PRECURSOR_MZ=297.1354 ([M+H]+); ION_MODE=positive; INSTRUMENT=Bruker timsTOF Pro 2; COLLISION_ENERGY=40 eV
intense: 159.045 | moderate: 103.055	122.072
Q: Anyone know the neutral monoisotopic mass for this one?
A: 296.1273
Q: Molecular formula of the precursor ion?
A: C16H17N4O2+
Q: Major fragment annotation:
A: 159.045 C10H7O2+; 122.072 C6H8N3+; 103.055 C8H7+
Q: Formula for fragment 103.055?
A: C8H7+
Q: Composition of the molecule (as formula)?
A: C16H16N4O2
Q: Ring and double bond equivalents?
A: 11
Q: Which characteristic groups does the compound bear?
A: amide; benzene ring; pyrrolidine; furan
Q: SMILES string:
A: Cc1cccc2oc(C(=O)N3CCC(c4nnc[nH]4)C3)cc12
